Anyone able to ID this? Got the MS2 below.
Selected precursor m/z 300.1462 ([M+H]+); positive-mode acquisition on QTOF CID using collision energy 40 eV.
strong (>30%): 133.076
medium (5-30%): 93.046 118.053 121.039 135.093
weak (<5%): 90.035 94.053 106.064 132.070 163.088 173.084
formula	C15H17N5O2
smiles	Cc1cnc(C(=O)NC2(c3ncccn3)CCOCC2)cn1
